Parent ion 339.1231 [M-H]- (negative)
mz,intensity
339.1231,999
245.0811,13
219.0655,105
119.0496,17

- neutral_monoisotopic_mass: 340.1311
- Provide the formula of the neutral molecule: C20H20O5
- What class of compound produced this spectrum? Flavonoids
- Annotated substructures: ketone, phenol, benzene ring, prenyl
- Output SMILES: CC(C)=CCc1c(O)cc(O)c2c1OC(c1ccc(O)cc1)CC2=O
- Common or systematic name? 8-Prenylnaringenin
- Which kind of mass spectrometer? Orbitrap ID-X
- CE: 20% (normalized)
